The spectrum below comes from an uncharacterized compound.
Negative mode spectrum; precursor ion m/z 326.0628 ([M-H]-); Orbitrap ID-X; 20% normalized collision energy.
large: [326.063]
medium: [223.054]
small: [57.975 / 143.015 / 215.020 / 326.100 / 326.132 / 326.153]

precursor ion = C13H16N3O3S2-
formula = C13H17N3O3S2
smiles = COCc1nnc(NS(=O)(=O)c2c(C)cc(C)cc2C)s1
name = N-[5-(methoxymethyl)-1,3,4-thiadiazol-2-yl]-2,4,6-trimethylbenzenesulfonamide
